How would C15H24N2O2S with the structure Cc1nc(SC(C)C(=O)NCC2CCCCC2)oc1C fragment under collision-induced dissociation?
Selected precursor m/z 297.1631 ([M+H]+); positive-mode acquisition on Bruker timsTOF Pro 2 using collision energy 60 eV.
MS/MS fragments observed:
tall	156.048 [C7H10NOS+]; 140.145 [C9H18N+]; 130.033 [C5H8NOS+]; 129.025 [C5H7NOS+]; 100.022 [C4H6NS+]; 98.060 [C5H8NO+]; 97.101 [C7H13+]; 96.081 [C6H10N+]
CCS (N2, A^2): 176.5
